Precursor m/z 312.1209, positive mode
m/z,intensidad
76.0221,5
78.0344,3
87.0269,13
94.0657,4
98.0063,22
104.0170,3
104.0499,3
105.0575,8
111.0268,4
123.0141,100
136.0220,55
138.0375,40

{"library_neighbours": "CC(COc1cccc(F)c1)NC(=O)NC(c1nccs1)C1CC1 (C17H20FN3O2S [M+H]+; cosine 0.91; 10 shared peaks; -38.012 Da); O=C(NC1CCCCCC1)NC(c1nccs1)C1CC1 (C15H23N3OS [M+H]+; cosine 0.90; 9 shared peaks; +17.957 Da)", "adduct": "[M+H]+", "neutral_mass": "311.1126", "formula": "C14H21N3OS2", "rdbe": "6", "smiles": "CC1SCCN(C(=O)NC(c2nccs2)C2CC2)C1C", "instrument": "Bruker timsTOF Pro 2", "collision_energy": "60 eV", "ccs": "173.2"}
